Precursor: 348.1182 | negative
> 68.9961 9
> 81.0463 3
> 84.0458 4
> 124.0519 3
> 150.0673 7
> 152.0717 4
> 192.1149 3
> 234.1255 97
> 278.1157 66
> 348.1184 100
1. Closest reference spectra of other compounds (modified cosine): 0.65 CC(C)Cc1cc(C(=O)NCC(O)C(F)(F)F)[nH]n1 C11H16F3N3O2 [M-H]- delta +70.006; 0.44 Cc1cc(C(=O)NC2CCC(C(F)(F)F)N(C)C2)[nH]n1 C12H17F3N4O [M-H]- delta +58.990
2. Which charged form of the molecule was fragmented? [M-H]-
3. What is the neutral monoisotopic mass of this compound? 349.1249
4. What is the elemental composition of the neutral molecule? C14H18F3N3O4
5. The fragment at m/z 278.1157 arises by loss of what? CHF3
6. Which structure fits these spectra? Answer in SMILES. Cn1ncc(C(=O)O)c1C(=O)N1CCC(C(C)(O)C(F)(F)F)CC1
7. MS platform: Bruker timsTOF Pro 2
8. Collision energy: 20/40/60 eV combined
9. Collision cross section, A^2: 169.8
